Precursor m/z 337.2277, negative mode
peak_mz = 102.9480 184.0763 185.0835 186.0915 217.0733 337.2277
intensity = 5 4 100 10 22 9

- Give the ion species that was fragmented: [M-H]-
- Candidate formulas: C12H28F2N8O (-1.3 ppm), C22H30N2O (-2.5 ppm), C15H35N2O4P (+4.5 ppm); 8 CHNOPSFCl formulas within 5 ppm
- Write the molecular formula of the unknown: C22H30N2O
- MS2 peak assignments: 186.0915 C12H12NO-, 185.0835 C12H11NO-, 184.0763 C12H10NO-
- Groups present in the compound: tertiary amine, benzene ring, pyridine, pyrrolidine
- Putative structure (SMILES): Cc1[nH]c2c(C)cccc2c(=O)c1CN1CC2(C)CC1CC(C)(C)C2
- Instrument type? Orbitrap ID-X
- CE: NCE 60
